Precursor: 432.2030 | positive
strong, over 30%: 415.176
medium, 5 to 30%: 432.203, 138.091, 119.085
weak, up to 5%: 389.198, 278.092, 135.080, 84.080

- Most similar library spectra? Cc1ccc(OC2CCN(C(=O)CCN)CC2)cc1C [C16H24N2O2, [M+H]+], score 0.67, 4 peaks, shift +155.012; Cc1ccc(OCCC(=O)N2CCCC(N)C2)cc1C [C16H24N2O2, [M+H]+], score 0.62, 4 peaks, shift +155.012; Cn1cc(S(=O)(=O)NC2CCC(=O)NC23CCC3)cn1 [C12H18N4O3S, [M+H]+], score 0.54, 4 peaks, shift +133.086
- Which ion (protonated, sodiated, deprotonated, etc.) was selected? [M+H]+
- Monoisotopic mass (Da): 431.1957
- Elemental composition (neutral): C24H25N5O3
- What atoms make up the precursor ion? C24H26N5O3+
- Title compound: Btk inhibitor 2
- Output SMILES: c1cccc(Oc2ccc(-c3nn(C4CCCN(C(=O)C=C)C4)c(N)c3C(N)=O)cc2)c1
- Instrument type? Orbitrap ID-X
- CE: 20% (normalized)
